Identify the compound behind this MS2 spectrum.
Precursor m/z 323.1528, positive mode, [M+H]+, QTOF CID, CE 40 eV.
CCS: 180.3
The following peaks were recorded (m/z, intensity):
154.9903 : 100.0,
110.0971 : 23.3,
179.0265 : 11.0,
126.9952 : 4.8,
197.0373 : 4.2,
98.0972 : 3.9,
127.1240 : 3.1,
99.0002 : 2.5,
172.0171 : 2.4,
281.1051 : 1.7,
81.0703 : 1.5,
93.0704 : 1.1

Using [M+H]+, the arithmetic 323.1528 - 1.0073 gives 322.1455 Da for M.
Elemental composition C17H23ClN2O2 (+2.2 ppm, RDBE 7), picked from 39 formulas within 10 ppm.
Fragment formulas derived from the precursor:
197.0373 C10H10ClO2+, loss of C7H14N2
179.0265 C10H8ClO+, loss of C7H16N2O
154.9903 C7H4ClO2+, loss of C10H20N2
127.1240 C7H15N2+, loss of C10H9ClO2
126.9952 C6H4ClO+, loss of C11H20N2O
110.0971 C7H12N+, loss of C10H12ClNO2
98.0972 C6H12N+, loss of C11H12ClNO2
Record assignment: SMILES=CC(C)Oc1ccc(Cl)cc1C(=O)NC1CC12CCNCC2; formula=C17H23ClN2O2
